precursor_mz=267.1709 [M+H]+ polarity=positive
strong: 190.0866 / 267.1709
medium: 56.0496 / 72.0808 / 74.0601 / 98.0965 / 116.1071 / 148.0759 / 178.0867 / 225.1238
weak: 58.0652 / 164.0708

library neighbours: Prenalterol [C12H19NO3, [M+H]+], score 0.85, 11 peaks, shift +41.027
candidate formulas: C7H22N8OS (-0.4 ppm), C14H22N2O3 (+2.2 ppm), C13H27ClO3 (-4.7 ppm); 6 CHNOPSFCl formulas within 5 ppm
formula: C14H22N2O3
neutral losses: C3H6 (propene) to 225.1238
class: Benzenoids > Benzene and substituted derivatives > Anilides
smiles: CC(=O)Nc1ccc(OCC(O)CNC(C)C)cc1
name: practolol
instrument: Orbitrap ID-X
collision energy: 20% (normalized)
